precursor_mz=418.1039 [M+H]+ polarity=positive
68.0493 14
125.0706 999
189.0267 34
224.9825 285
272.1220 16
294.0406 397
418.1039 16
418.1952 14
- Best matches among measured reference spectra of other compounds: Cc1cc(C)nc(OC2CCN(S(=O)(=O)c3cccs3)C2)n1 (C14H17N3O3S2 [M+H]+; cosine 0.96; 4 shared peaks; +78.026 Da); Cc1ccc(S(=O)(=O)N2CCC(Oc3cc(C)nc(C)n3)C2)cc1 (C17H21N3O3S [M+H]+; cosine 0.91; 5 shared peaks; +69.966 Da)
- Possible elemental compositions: C17H18F3N3O4S (-0.9 ppm), C18H22F2NO4PS (-2.2 ppm), C15H25Cl2NO8 (+2.2 ppm), C15H18ClF2N7OS (+3.9 ppm), C12H21FN3O10P (+4.2 ppm); 113 CHNOPSFCl formulas within 5 ppm
- Formula: C17H18F3N3O4S
- Fragment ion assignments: 294.0406 C11H11F3NO3S+; 224.9825 C7H4F3O3S+; 125.0706 C6H9N2O+
- Groups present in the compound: sulfonamide, benzene ring, pyrrolidine, pyrimidine, trifluoromethyl
- Give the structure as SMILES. Cc1cc(C)nc(OC2CCN(S(=O)(=O)c3ccc(OC(F)(F)F)cc3)C2)n1
- Instrument: Orbitrap ID-X
- Energy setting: NCE 30
